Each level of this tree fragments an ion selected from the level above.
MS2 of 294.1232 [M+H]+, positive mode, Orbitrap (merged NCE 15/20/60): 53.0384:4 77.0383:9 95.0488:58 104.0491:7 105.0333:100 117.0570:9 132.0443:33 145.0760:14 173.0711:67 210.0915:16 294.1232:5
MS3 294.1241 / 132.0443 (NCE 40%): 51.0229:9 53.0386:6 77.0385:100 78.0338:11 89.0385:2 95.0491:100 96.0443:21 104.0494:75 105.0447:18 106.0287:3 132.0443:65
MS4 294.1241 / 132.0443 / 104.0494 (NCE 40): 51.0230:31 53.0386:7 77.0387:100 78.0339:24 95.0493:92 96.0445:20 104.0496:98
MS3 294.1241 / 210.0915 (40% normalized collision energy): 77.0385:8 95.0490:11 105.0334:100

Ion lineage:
C17H16N3O2+, minus C9H10N2O gives C8H6NO+, minus CO gives C7H6N+
C17H16N3O2+, minus C3H4N2O gives C14H12NO+
Neutral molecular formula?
C17H15N3O2
Translate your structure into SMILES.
Cc1noc(C(NC(=O)c2ccccc2)c2ccccc2)n1
